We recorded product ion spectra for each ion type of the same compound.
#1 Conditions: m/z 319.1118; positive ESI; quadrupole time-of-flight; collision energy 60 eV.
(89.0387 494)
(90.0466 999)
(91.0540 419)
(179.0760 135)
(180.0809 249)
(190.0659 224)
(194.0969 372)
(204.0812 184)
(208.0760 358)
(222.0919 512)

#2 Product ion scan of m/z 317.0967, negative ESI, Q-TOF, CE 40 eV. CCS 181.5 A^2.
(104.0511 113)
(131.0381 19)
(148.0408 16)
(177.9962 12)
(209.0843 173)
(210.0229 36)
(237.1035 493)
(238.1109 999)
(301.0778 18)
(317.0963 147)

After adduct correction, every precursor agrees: 318.1045 from 319.1118 as [M+H]+; 318.1040 from 317.0967 as [M-H]-.
Q: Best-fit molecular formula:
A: C16H18N2O3S
Q: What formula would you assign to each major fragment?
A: from the [M-H]- precursor, 238.1109 C15H14N2O-, 237.1035 C15H13N2O-, 210.0229 C9H8NO3S-, 209.0843 C14H11NO-, 104.0511 C7H6N-
Q: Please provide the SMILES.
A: Cc1ccc(NC(=O)c2cccc(CN)c2)cc1S(C)(=O)=O
